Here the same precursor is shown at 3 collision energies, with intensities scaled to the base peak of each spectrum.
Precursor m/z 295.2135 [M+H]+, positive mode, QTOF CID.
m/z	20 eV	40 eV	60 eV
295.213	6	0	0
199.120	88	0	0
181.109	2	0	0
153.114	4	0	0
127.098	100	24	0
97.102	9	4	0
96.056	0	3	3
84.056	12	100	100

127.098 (C5H11N4+) dominates at low energy and 84.056 (C3H6N3+) at high energy.
{"fragments": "199.120 C8H15N4O2+; 127.098 C5H11N4+; 84.056 C3H6N3+", "formula": "C15H26N4O2", "smiles": "Cn1ncnc1CN(C)C(=O)C(C)OC1CCCCCC1"}
